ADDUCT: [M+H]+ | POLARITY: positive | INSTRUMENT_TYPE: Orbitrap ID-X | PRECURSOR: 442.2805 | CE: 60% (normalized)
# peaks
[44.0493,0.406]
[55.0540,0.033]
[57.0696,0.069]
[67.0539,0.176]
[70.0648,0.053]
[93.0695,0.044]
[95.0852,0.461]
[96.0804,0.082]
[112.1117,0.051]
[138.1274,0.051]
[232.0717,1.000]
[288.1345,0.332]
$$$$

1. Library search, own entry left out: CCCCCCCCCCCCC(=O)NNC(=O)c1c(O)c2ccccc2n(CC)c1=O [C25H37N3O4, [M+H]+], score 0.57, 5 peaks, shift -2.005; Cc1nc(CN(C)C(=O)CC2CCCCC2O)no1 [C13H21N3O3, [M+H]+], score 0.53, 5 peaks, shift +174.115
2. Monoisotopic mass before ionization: 441.2740
3. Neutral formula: C24H35N5O3
4. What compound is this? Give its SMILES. CC(C)Cn1c(=O)[nH]c(=O)c2c(C(=O)N3CCCC34CCN(C)CC4)cc(C(C)C)nc21
